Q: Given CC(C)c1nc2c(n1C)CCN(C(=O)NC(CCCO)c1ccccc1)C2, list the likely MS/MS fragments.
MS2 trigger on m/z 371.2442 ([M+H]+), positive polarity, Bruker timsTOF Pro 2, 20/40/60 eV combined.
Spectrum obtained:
	371.245,0.97
	223.156,1.00
	206.130,0.56
	180.150,0.27
	163.124,0.06
	151.124,0.48
	150.116,0.03
	139.124,0.09
	136.100,0.07
	135.092,0.05
	131.086,0.43
	129.070,0.05
	116.063,0.05
	115.055,0.02
	91.055,0.21
